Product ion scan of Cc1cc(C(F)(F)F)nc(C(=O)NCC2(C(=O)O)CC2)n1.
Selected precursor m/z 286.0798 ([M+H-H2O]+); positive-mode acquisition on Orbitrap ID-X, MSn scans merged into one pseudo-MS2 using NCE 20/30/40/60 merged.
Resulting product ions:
{99.0440, 1.000}  {179.0428, 0.449}  {53.0385, 0.436}  {81.0334, 0.237}  {286.0799, 0.218}  {45.0335, 0.136}  {218.0543, 0.092}  {161.0319, 0.071}  {207.0379, 0.050}  {188.0434, 0.039}  {43.0178, 0.038}  {79.0540, 0.036}  {141.0258, 0.034}  {268.0690, 0.033}  {136.0369, 0.027}
